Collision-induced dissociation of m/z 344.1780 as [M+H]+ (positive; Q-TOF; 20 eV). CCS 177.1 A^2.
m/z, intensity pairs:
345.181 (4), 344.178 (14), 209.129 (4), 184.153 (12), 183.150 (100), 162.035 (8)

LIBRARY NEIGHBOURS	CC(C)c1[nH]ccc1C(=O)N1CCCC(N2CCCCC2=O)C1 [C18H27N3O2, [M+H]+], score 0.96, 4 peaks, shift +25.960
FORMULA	C19H22FN3O2
FRAGMENTS	209.129 C11H17N2O2+, 183.150 C10H19N2O+, 162.035 C9H5FNO+
NAME	1-[1-(4-fluoro-1H-indole-3-carbonyl)azepan-4-yl]pyrrolidin-2-one
SMILES	O=C(c1c[nH]c2cccc(F)c12)N1CCCC(N2CCCC2=O)CC1
